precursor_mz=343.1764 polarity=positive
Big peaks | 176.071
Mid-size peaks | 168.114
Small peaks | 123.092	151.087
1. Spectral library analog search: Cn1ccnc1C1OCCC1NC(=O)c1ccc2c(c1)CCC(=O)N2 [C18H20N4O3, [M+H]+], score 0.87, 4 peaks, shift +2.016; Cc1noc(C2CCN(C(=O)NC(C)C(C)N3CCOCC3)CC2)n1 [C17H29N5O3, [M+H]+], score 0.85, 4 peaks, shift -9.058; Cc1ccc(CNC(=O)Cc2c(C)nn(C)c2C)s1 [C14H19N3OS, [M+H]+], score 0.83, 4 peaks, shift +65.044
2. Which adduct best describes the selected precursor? [M+H]+
3. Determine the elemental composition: C18H22N4O3
4. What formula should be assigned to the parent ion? C18H23N4O3+
5. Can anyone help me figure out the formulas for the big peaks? 176.071 C10H10NO2+, 168.114 C8H14N3O+
6. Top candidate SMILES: CC(NC(=O)Cc1ccn(C(C)C)n1)c1ccc2c(c1)NC(=O)CO2
7. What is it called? N-[1-(3-oxo-3,4-dihydro-2H-1,4-benzoxazin-6-yl)ethyl]-2-[1-(propan-2-yl)-1H-pyrazol-3-yl]acetamide
8. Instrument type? Bruker timsTOF Pro 2
9. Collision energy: 20 eV
10. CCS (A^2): 192.1
